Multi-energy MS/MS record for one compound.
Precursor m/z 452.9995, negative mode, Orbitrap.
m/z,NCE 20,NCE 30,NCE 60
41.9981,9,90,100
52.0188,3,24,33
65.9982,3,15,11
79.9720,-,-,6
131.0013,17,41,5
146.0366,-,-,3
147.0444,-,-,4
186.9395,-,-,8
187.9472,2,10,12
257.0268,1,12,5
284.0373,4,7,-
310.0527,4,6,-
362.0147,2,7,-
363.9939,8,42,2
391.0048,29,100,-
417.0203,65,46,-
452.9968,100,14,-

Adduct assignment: [M-H]-. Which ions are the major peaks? 417.0203 C18H13N2O6S2-, 131.0013 C4H4ClN2O-, 65.9982 C3NO-, 52.0188 C3H2N-. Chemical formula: C18H15ClN2O6S2. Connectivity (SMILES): Cc1cc2c(cc1CC(=O)c1sccc1S(=O)(=O)Nc1onc(C)c1Cl)OCO2. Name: Sitaxsentan.
